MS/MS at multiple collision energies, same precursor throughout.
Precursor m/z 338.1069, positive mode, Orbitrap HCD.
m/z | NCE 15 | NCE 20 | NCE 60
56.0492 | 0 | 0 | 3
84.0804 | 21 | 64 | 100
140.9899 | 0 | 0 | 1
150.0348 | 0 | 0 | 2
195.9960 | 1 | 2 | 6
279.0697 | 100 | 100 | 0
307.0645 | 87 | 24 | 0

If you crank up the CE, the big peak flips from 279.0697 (C14H13ClFN2O+) to 84.0804 (C5H10N+).
Which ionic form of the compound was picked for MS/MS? [M+H]+. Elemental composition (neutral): C16H17ClFN3O2. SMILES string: CNC(=O)C1CCCCN1C(=O)c1[nH]c2ccc(F)cc2c1Cl.
